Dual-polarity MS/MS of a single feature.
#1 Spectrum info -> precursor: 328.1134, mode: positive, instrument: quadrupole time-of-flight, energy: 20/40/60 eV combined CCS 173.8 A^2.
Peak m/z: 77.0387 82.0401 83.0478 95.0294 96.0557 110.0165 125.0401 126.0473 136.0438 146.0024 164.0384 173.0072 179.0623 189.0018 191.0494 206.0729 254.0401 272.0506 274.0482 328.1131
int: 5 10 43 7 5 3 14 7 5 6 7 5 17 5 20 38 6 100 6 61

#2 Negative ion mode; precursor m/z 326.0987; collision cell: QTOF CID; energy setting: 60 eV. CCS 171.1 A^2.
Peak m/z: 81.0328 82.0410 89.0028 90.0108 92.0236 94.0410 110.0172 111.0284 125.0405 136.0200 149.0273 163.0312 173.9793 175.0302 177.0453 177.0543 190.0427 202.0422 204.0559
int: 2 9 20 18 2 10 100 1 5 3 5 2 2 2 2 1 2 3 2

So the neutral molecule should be 327.1061 from 328.1134 as [M+H]+, 327.1060 from 326.0987 as [M-H]-.
1. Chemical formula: C14H18FN3O3S
2. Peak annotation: from the [M-H]- precursor, 125.0405 C7H6FO-, 94.0410 C4H4N3-, 89.0028 C6HO-, 82.0410 C3H4N3-
3. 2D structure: COc1cc(S(=O)(=O)Nc2ccnn2CC(C)C)ccc1F
